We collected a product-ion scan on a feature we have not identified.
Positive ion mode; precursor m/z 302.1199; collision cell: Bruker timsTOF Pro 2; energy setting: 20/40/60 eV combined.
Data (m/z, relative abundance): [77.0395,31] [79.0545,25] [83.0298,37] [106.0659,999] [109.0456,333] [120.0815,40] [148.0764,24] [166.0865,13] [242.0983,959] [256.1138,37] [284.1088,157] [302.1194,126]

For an [M+H]+ ion, the uncharged species has mass 302.1199 - 1.0073 = 301.1126 Da.
Of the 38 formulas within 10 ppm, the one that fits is C17H16FNO3 (+4.0 ppm, RDBE 10).
Explaining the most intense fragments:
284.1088 C17H15FNO2+, loss of water (H2O)
256.1138 C16H15FNO+, loss of formic acid (or H2O + CO) (CH2O2)
242.0983 C15H13FNO+, loss of acetic acid (C2H4O2)
109.0456 C7H6F+, loss of C10H11NO3; fluorobenzyl
Result: 3-{4-[2-(3-fluorophenyl)acetamido]phenyl}propanoic acid | C17H16FNO3 | O=C(O)CCc1ccc(NC(=O)Cc2cccc(F)c2)cc1
